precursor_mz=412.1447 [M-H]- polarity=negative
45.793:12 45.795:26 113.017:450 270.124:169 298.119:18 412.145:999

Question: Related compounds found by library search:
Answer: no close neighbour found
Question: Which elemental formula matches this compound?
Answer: C20H23N5O3S
Question: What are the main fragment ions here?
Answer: 270.124 C15H16N3O2-, 113.017 C4H5N2S-
Question: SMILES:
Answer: O=C1N(Cc2ccccc2)C(=O)NC12CCN(CC(=O)Nc1nc(C)cs1)CC2
Question: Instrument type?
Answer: Orbitrap ID-X
Question: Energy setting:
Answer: 20% (normalized)
